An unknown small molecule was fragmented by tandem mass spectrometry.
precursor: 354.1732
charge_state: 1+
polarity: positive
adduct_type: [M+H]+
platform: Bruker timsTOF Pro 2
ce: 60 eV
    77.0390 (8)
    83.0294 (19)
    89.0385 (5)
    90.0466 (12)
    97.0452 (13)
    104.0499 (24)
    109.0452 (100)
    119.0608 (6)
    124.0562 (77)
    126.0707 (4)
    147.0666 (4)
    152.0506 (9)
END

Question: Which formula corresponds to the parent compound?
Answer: C19H20FN5O
Question: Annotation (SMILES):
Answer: Cc1ccc(F)cc1NC(=O)C(C(C)C)n1nnc(-c2ccccc2)n1
Question: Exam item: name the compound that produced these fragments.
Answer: N-(5-fluoro-2-methylphenyl)-3-methyl-2-(5-phenyl-2H-1,2,3,4-tetrazol-2-yl)butanamide
